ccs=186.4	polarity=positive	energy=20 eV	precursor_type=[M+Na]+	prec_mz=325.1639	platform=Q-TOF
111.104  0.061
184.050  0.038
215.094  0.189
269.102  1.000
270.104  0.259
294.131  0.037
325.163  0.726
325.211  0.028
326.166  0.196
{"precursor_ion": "C16H22N4NaO2+", "neutral_losses": "C4H8 (butene) to 269.102", "formula": "C16H22N4O2", "smiles": "Cc1ccc(NC(=O)Cn2cnn(C(C)(C)C)c2=O)c(C)c1", "name": "2-(1-tert-butyl-5-oxo-4,5-dihydro-1H-1,2,4-triazol-4-yl)-N-(2,4-dimethylphenyl)acetamide"}
